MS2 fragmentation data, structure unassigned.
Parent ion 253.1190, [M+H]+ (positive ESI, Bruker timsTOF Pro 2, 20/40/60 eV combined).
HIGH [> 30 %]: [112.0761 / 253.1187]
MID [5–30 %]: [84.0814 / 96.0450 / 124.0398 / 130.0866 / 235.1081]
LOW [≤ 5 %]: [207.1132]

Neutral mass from [M+H]+: 253.1190 - 1.0073 = 252.1117 Da.
10 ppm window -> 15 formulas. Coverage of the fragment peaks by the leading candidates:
C9H17FN2O5 -1.7 ppm, 71%
C12H16N2O4 +2.8 ppm, 100%
C10H18F2N2OS +3.7 ppm, 80%
C7H17ClN6O2 +6.2 ppm, 81%
Going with C12H16N2O4 here - most fragments fit it, +2.8 ppm off, RDBE 6.
Major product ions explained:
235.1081 C12H15N2O3+, loss of water (H2O)
130.0866 C6H12NO2+, loss of C6H5NO2
124.0398 C6H6NO2+, loss of C6H11NO2
112.0761 C6H10NO+, loss of C6H7NO3
96.0450 C5H6NO+, loss of C7H11NO3
84.0814 C5H10N+, loss of C7H7NO4; tetrahydropyridinium (piperidine type)
The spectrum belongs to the C12H16N2O4 compound Cc1cc(CC(=O)N2CCCC(C(=O)O)C2)no1.
